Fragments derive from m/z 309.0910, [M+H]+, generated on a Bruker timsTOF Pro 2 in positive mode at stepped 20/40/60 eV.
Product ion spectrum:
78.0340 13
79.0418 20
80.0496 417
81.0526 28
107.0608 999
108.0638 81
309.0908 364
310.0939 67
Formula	C14H16N2O4S
Groups	methoxy, sulfonamide, benzene ring, pyridine
Smiles	COc1cc(S(=O)(=O)NCc2ccncc2)ccc1OC
